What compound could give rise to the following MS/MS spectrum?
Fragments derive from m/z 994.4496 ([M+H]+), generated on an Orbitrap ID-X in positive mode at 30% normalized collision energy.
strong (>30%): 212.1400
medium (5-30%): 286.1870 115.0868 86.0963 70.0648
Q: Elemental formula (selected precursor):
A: C43H68N11O12S2+
Q: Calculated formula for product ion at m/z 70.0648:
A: C4H8N+
Q: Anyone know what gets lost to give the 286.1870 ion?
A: C31H44N6O9S2
Q: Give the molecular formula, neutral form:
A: C43H67N11O12S2
Q: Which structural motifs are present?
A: amide, lactam, alcohol, primary amine, benzene ring, pyrrolidine
Q: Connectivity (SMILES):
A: CCOc1ccc(CC2NC(=O)CCSSCC(C(=O)N3CCCC3C(=O)NC(CCCN)C(=O)NCC(N)=O)NC(=O)C(CC(N)=O)NC(=O)C(C(C)O)NC(=O)C(C(C)CC)NC2=O)cc1
Q: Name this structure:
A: Atosiban
Q: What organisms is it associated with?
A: Taiwanofungus camphoratus
